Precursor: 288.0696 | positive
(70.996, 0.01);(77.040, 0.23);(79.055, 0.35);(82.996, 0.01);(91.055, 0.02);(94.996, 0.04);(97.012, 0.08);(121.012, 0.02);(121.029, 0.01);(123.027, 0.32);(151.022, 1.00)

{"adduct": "[M+H]+", "neutral_mass": "287.0616", "formula": "C15H13NO3S", "precursor_ion": "C15H14NO3S+", "groups": "carboxylic acid; amide; benzene ring; thiophene", "name": "3-{4H,5H,6H-cyclopenta[b]thiophene-2-amido}benzoic acid", "smiles": "O=C(O)c1cccc(NC(=O)c2cc3c(s2)CCC3)c1", "instrument": "Bruker timsTOF Pro 2", "collision_energy": "60 eV", "ccs": "169.4"}
